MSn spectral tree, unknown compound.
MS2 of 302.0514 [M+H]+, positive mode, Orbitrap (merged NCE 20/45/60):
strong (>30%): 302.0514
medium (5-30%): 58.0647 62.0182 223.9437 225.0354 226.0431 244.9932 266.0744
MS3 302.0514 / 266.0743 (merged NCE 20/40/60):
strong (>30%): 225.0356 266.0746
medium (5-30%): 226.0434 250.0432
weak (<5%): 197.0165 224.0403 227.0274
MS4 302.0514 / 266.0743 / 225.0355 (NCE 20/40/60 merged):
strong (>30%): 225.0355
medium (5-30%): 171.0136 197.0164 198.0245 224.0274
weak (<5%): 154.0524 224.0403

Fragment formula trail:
C15H13ClN3S+, minus ClH gives C15H12N3S+, minus C3H5 gives C12H7N3S+
Q: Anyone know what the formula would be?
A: C15H12ClN3S
Q: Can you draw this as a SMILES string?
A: Clc1ccccc1-c1csc2ncnc(NC3CC3)c12
